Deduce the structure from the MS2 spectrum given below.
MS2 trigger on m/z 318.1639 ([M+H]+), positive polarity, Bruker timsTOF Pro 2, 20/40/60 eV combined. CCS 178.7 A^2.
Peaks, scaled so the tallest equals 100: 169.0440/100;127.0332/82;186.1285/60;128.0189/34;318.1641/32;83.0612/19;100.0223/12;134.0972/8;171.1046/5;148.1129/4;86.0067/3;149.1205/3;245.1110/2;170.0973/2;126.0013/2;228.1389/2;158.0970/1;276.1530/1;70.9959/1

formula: C17H23N3OS
smiles: CCN(Cc1csc(N(C)C(C)=O)n1)c1cc(C)cc(C)c1
